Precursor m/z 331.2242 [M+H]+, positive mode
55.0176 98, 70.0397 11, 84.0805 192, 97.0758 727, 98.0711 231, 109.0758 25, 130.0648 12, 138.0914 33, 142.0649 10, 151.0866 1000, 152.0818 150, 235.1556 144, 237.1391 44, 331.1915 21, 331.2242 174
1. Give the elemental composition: C17H26N6O
2. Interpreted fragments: 152.0818 C7H10N3O+; 151.0866 C8H11N2O+; 98.0711 C4H8N3+; 97.0758 C5H9N2+; 84.0805 C5H10N+
3. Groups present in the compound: amide; piperidine; pyrazole
4. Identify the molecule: 3-(3,5-DIMETHYL-1H-PYRAZOL-1-YL)-1-[2-(4-ETHYL-4H-1,2,4-TRIAZOL-3-YL)PIPERIDIN-1-YL]PROPAN-1-ONE
5. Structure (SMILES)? CCn1cnnc1C1CCCCN1C(=O)CCn1nc(C)cc1C
6. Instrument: Orbitrap ID-X
7. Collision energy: merged NCE 20/30/60
